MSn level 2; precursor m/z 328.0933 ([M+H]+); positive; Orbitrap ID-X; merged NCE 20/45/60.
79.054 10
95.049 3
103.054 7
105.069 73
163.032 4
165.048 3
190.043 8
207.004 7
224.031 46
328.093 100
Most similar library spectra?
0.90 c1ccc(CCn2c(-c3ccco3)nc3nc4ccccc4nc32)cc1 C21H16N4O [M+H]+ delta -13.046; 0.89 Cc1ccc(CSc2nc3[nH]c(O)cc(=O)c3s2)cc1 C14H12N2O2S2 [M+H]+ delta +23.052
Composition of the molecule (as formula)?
C17H17N3S2
Major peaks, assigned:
224.031 C9H10N3S2+; 207.004 C9H7N2S2+; 190.043 C9H8N3S+; 105.069 C8H9+; 103.054 C8H7+; 79.054 C6H7+
Best-matching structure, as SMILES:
c1ccccc1CCSc1nc(N)c2c3c(sc2n1)CCC3
